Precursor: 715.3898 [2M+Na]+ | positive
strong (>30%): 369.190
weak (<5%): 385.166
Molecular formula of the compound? C18H26N4O3. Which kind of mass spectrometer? Bruker timsTOF Pro 2. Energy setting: 20 eV. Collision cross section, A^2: 258.7.
